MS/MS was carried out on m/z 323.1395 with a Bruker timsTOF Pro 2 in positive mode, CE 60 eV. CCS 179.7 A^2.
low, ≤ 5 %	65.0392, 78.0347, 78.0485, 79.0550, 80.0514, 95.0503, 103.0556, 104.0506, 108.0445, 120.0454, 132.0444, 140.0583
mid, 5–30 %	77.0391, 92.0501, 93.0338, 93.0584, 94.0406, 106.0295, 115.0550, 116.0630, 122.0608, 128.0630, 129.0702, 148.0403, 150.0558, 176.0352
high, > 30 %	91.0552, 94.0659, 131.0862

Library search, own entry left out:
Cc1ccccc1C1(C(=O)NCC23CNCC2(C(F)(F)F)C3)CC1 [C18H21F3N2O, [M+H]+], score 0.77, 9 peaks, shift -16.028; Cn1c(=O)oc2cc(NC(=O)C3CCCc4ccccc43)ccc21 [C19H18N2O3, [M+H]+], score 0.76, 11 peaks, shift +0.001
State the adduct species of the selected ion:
[M+H]+
Neutral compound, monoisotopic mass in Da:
322.1317
Which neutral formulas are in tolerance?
C19H18N2O3 (+1.5 ppm), C13H24Cl2N4O (-1.5 ppm), C13H19N6O2P (+4.7 ppm), C9H19ClF4N6 (+8.2 ppm), C12H23N2O6P (+8.8 ppm); 48 CHNOPSFCl formulas within 10 ppm
Q: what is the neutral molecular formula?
C19H18N2O3
Characteristic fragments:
91.0552 = benzyl/tropylium, 77.0391 = phenyl
Give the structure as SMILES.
CC1(NC(=O)c2ccc3c(c2)NC(=O)CO3)Cc2ccccc2C1
